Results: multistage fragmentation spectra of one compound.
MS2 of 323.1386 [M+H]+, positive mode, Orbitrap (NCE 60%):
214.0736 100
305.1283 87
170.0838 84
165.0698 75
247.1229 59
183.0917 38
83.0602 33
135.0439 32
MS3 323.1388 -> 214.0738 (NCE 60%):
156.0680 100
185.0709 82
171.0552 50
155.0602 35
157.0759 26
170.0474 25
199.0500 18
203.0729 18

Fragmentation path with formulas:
C19H19N2O3+ -(C7H9O)-> C12H10N2O2+
{"formula": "C19H18N2O3", "smiles": "Cn1ccnc1CC(O)(c1ccccc1)c1ccc2c(c1)OCO2"}
